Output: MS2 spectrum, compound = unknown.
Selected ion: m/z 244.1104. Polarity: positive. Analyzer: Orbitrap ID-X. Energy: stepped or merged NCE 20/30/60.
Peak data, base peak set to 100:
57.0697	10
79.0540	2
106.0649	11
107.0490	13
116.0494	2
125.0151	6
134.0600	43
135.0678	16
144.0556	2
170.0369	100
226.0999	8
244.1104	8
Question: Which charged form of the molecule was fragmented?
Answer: [M+H]+
Question: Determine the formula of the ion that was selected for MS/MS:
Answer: C12H19ClNO2+
Question: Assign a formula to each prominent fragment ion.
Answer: 170.0369 C8H9ClNO+, 135.0678 C8H9NO+, 134.0600 C8H8NO+
Question: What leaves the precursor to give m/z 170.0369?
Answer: C4H10O
Question: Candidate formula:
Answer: C12H18ClNO2
Question: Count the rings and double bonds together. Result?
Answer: 4
Question: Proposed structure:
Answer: CC(C)(C)NCC(O)c1ccc(O)cc1Cl
Question: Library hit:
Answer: Hoku-81
